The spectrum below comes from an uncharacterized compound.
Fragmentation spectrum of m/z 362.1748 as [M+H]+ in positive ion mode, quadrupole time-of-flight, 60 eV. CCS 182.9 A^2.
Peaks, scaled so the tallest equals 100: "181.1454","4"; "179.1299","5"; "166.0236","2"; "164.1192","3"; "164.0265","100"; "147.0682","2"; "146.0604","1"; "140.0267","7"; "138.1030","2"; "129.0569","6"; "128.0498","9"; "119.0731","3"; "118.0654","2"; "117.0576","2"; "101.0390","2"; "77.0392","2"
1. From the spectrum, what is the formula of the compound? C18H24ClN5O
2. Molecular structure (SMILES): CCNc1ccc(Cl)cc1C(=O)N1CCC(c2n[nH]c(CC)n2)CC1
